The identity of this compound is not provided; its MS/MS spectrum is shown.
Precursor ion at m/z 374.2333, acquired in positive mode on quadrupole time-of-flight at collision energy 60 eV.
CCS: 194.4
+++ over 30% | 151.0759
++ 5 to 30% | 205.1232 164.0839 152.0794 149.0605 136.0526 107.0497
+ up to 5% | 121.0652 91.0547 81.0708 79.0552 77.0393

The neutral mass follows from [M+H]+ as 374.2333 - 1.0073 = 373.2260 Da.
Accurate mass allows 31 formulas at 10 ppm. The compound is C22H31NO4 (+1.9 ppm, 8 rings plus double bonds).
With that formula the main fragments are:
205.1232 C13H17O2+, loss of C9H15NO2
164.0839 C10H12O2+, loss of C12H20NO2
151.0759 C9H11O2+, loss of C13H21NO2
149.0605 C9H9O2+, loss of C13H23NO2
136.0526 C8H8O2+, loss of C14H24NO2
Assign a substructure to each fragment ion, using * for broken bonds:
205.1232 *C1(c2ccc(OC)c(OC)c2)CCCC1
136.0526 *c1ccc(OC)c(OC)c1
This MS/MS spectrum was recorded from COc1ccc(C2(C(=O)NC3CCOC4(CCC4)C3)CCCC2)cc1OC, which has the formula C22H31NO4.
